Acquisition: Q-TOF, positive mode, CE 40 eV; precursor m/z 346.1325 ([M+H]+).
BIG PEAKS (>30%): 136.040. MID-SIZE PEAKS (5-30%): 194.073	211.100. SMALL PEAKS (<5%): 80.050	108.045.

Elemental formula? C18H20ClN3O2
What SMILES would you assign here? c1cc(Cl)ccc1N1CCC(CNC(=O)c2c[nH]c(=O)cc2C)C1
